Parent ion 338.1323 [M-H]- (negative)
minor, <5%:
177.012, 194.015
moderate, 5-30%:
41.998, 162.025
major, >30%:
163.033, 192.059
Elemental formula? C19H21N3OS. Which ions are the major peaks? 192.059 C9H10N3S-; 163.033 C8H7N2S-; 162.025 C8H6N2S-; 41.998 CNO-. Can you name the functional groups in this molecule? amide; benzene ring; thiophene; imidazole. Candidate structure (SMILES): CCC(C(=O)NCCc1ncc(-c2cccs2)[nH]1)c1ccccc1. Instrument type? Orbitrap ID-X. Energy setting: NCE 60%.
